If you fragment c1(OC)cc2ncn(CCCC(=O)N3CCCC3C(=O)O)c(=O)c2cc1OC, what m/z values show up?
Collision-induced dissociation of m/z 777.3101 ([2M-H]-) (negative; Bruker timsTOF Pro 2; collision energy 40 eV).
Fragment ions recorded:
{(114.0558,10) [C5H8NO2-] (205.0612,2) [C10H9N2O3-] (388.1514,100) [C19H22N3O6-]}
Ion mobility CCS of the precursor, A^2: 259.0
